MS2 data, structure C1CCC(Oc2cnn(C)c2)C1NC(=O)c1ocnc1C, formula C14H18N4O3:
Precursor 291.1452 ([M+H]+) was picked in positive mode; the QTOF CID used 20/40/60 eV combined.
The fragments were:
**+++ (above 30% of base peak)** 291.1457 [C14H19N4O3+]	193.0981 [C10H13N2O2+]	127.0510 [C5H7N2O2+]	110.0243 [C5H4NO2+]	82.0293 [C4H4NO+]
**++ (5-30%)** 99.0560 [C4H7N2O+]
